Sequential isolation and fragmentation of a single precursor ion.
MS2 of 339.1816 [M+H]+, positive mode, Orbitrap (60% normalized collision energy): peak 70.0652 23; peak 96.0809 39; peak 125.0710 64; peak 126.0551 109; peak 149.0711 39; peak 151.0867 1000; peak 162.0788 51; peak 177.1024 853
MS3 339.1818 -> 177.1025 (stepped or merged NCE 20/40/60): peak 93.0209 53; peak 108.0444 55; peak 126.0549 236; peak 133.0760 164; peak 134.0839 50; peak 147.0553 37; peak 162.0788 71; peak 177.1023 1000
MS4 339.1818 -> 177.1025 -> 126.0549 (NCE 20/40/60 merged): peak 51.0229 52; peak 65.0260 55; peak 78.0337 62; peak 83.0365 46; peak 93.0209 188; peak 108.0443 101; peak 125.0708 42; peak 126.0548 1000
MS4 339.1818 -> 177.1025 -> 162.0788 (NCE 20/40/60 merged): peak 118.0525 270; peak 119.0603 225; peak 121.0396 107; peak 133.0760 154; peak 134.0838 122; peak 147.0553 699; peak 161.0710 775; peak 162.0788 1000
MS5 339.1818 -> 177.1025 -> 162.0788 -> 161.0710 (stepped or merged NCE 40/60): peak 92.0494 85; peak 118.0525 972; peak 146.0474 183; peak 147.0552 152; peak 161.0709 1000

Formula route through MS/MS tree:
C19H23N4O2+ -(C9H10N2O)-> C10H13N2O+ -(CH3)-> C9H10N2O+ -(H)-> C9H9N2O+
- What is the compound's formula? C19H22N4O2
- Write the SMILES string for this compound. COc1ccnc(N2CCN(C(C)c3nc4ccccc4o3)CC2)c1
- Compound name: 2-{1-[4-(4-methoxypyridin-2-yl)piperazin-1-yl]ethyl}-1,3-benzoxazole
